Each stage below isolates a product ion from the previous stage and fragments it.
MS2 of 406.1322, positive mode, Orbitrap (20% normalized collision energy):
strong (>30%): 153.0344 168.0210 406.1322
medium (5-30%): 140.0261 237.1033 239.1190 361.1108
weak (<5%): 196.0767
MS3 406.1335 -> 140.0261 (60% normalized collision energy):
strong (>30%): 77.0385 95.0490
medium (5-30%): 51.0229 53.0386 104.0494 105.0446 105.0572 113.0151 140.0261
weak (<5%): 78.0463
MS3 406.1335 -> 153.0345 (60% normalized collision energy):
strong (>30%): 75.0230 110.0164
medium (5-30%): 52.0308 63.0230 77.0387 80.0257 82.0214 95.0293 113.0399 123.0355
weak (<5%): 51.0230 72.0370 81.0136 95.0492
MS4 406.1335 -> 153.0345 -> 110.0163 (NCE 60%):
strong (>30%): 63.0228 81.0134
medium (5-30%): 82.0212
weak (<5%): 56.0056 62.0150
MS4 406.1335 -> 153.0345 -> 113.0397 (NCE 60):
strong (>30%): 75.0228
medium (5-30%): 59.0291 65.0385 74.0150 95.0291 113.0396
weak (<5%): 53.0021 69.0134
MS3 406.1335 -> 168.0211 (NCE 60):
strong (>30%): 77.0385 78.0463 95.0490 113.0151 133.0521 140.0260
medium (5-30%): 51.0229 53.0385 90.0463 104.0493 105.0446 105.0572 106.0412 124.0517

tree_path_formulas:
C20H22ClFN3O3+ -(C13H15FN2O3)-> C7H7ClN+
C20H22ClFN3O3+ -(C12H16ClN3O)-> C8H6FO2+ -(C2H3O)-> C6H3FO+
C20H22ClFN3O3+ -(C12H16ClN3O)-> C8H6FO2+ -(C2O)-> C6H6FO+
C20H22ClFN3O3+ -(C12H15FN2O2)-> C8H7ClNO+
Question: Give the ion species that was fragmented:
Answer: [M+H]+
Question: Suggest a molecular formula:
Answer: C20H21ClFN3O3
Question: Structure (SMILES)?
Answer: COc1ccc(F)cc1C(=O)N1CCN(C(C(N)=O)c2ccc(Cl)cc2)CC1
